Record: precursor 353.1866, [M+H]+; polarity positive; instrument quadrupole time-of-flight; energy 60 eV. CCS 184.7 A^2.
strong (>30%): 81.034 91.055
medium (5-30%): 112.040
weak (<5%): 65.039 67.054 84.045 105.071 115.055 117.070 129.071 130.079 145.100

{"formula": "C21H24N2O3", "smiles": "O=C(NCC1(c2ccccc2)CCC1)C1CC(=O)N(Cc2ccco2)C1"}
